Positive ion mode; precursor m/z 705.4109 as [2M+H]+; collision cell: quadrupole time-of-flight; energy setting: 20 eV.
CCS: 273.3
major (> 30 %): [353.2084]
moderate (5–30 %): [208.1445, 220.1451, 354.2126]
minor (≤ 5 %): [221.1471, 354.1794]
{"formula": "C19H24N6O", "smiles": "CCN1C(=O)CCC(CNc2nc(C)ccc2C#N)C1c1cnn(C)c1"}
